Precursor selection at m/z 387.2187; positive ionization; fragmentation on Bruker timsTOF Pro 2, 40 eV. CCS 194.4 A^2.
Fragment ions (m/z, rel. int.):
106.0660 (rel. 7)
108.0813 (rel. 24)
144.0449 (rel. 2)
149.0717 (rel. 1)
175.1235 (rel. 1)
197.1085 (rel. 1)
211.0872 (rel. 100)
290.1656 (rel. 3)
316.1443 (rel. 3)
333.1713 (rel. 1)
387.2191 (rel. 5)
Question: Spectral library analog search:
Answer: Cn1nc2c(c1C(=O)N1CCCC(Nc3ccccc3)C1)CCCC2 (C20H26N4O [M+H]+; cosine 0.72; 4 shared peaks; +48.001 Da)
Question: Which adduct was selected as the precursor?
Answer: [M+H]+
Question: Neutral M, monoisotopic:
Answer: 386.2107
Question: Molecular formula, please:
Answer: C24H26N4O
Question: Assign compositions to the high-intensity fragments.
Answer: 211.0872 C13H11N2O+, 108.0813 C7H10N+, 106.0660 C7H8N+
Question: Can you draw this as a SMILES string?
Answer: Cc1ccc(CN(CC2CC2)C(=O)c2cn(CCCC#N)c3ccccc23)cn1
